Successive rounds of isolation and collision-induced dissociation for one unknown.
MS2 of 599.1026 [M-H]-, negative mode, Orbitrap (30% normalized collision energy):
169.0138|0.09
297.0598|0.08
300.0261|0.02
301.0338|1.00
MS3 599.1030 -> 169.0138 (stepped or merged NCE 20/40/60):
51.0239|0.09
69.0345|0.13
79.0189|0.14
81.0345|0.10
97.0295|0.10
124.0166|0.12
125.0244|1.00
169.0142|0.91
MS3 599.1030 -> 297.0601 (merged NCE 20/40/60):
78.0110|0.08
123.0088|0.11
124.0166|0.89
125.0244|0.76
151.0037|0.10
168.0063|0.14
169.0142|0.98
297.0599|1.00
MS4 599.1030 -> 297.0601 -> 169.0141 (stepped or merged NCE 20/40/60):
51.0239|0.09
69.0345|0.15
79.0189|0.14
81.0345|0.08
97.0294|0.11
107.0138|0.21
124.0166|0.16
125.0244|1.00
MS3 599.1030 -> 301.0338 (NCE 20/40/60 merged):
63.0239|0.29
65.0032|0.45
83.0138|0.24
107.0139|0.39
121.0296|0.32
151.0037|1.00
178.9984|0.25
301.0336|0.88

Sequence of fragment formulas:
C28H23O15- -(C21H18O10)-> C7H5O5-
C28H23O15- -(C15H10O7)-> C13H13O8- -(C6H8O3)-> C7H5O5-
C28H23O15- -(C13H14O8)-> C15H9O7-
{"formula": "C28H24O15", "class": "Flavonoids / Flavonoid glycosides", "smiles": "CC1OC(Oc2c(-c3ccc(O)c(O)c3)oc3cc(O)cc(O)c3c2=O)C(O)C(OC(=O)c2cc(O)c(O)c(O)c2)C1O", "name": "3''-Galloylquercitrin"}
